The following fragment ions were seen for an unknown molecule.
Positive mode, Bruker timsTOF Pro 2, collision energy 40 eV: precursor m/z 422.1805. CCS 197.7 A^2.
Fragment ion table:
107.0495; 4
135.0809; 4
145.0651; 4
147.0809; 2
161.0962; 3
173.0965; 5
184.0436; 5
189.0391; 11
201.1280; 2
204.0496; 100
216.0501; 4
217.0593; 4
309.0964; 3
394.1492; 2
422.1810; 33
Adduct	[M+H]+
Formula	C20H22F3N5O2
Smiles	CCOc1ccc(C2(CNc3ccc4nnc(C(F)(F)F)n4n3)CCOCC2)cc1
